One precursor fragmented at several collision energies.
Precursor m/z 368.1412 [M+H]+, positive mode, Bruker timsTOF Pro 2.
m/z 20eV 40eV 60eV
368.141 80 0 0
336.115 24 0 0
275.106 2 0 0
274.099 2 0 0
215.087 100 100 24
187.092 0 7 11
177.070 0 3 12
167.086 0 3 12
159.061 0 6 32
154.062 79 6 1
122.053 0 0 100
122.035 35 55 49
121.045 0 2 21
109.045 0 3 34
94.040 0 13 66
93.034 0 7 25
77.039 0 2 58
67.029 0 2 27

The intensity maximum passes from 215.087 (C14H12FO+) at low energy to 122.053 (C8H7F+) at high energy.
formula	C20H18FN3O3
smiles	COC(=O)c1ccc(NC(C)c2ccc(Oc3ccccc3)c(F)c2)nn1
